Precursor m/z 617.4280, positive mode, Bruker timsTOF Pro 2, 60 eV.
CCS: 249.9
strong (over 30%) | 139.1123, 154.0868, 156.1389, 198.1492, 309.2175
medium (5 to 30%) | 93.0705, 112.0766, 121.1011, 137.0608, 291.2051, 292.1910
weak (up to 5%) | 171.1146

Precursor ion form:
[2M+H]+
Elemental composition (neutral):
C17H28N2O3
Molecular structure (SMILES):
C12CCCOC1C(C)(C)C2NC(=O)CC1CCCCC(=O)N1
Name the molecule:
N-{8,8-dimethyl-2-oxabicyclo[4.2.0]octan-7-yl}-2-(7-oxoazepan-2-yl)acetamide
